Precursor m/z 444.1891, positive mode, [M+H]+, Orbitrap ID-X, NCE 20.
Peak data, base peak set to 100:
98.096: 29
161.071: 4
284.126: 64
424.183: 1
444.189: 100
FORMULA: C24H24F3N3O2
SMILES: Cc1nc2ccccc2c(=O)n1CC1CCN(C(=O)Cc2cccc(C(F)(F)F)c2)CC1
